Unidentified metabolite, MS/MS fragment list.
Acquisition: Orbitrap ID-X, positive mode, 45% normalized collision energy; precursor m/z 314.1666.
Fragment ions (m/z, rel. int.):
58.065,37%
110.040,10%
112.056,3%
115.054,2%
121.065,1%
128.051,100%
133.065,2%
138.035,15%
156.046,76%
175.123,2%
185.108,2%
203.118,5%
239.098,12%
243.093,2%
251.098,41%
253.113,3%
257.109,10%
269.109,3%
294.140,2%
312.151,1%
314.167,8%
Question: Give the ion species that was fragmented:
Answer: [M+H]+
Question: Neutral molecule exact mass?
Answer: 313.1590
Question: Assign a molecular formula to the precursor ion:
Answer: C18H21FN3O+
Question: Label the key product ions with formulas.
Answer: 251.098 C16H12FN2+; 239.098 C15H12FN2+; 138.035 C7H5FNO+; 110.040 C6H5FN+; 58.065 C3H8N+
Question: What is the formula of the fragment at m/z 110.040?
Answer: C6H5FN+
Question: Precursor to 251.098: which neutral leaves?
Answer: C2H9NO
Question: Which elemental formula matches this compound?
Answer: C18H20FN3O
Question: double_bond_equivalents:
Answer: 10
Question: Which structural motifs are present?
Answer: amide, tertiary amine, benzene ring, pyridine, aryl fluoride
Question: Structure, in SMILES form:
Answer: CCN1CCc2c(cccc2NC(=O)c2ccc(F)c(C)n2)C1
